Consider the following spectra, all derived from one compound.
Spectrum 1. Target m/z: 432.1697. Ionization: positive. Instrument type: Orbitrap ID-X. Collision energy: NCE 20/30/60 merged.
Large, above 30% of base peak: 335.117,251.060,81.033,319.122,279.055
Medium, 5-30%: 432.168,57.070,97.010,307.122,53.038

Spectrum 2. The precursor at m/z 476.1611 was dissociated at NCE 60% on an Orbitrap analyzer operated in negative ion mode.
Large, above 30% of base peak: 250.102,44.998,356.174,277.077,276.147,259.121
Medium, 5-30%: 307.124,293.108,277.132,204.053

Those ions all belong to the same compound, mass 431.1624 from 432.1697 as [M+H]+, 431.1629 from 476.1611 as [M+HCOO]-.
Which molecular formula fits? C20H25N5O4S. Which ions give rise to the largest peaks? from the [M+H]+ precursor, 335.117 C15H19N4O3S+, 319.122 C15H19N4O2S+, 279.055 C11H11N4O3S+, 251.060 C10H11N4O2S+, 81.033 C5H5O+. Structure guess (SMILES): o1cccc1CNC(=O)CSc1nc(CC(C)(C)C)nc2c1c(=O)n(C)c(=O)n2C.
